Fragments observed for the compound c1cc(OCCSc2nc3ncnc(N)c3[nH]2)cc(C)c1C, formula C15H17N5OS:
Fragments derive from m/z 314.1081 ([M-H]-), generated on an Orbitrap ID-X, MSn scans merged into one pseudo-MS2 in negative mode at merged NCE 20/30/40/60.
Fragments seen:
ABUNDANT: 121.0658 166.0191 192.0347. LESS ABUNDANT: 57.9756 65.0144 119.0503 134.0471 139.0084. LOW ABUNDANCE: 106.0425 107.0364 165.0114 314.1061.
